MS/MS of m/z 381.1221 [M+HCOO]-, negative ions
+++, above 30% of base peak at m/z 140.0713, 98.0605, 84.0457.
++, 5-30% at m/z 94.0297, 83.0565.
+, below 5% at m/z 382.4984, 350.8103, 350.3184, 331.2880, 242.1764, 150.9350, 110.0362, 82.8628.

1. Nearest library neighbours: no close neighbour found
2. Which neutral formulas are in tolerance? C17H21ClN2O3 (-0.5 ppm), C8H23ClFN6O3P (-0.8 ppm), C11H21F4N2O3P (+3.9 ppm), C15H20ClF3N2O (+6.8 ppm); 64 CHNOPSFCl formulas within 10 ppm
3. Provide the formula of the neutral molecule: C17H21ClN2O3
4. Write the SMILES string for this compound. CC(=O)N1CCCC(O)(C(=O)N2CCc3cc(Cl)ccc3C2)C1
5. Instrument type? Bruker timsTOF Pro 2
6. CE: 60 eV
7. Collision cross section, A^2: 189.3
